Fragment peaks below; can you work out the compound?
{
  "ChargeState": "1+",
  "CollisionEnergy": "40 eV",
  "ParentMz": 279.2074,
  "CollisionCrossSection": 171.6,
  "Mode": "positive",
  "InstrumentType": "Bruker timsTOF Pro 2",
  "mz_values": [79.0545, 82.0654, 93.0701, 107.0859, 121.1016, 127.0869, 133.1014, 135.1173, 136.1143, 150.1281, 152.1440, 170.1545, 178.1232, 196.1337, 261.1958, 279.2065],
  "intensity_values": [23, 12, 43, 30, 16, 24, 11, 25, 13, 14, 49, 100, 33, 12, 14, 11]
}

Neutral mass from [M+H]+: 279.2074 - 1.0073 = 278.2001 Da.
Candidate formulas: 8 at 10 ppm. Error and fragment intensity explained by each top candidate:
C13H27FN2O3 -1.6 ppm, 24%
C16H26N2O2 +2.5 ppm, 94%
C9H23FN8O +8.0 ppm, 32%
The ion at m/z 152.1440 discriminates the candidates: C16H26N2O2 gives C10H18N+, while C9H23FN8O offers no subformula.
We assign C16H26N2O2, which fits the MS/MS peaks best (+2.5 ppm; RDBE = 5).
Formulas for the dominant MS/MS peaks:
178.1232 C11H16NO+, loss of C5H11NO
170.1545 C10H20NO+, loss of C6H7NO
152.1440 C10H18N+, loss of C6H9NO2
107.0859 C8H11+, loss of C8H16N2O2
93.0701 C7H9+, loss of C9H18N2O2
Candidate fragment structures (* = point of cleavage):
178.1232 *C(=O)N1CCC2(CCC(*)CC2)CC1
170.1545 *N1CCC2(CCC(O)CC2)CC1
152.1440 *C1CCC2(CC1)CCN(*)CC2
So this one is 4-{9-hydroxy-3-azaspiro[5.5]undecan-3-yl}-2,2-dimethyl-4-oxobutanenitrile, C16H26N2O2, with SMILES CC(C)(C#N)CC(=O)N1CCC2(CCC(O)CC2)CC1.
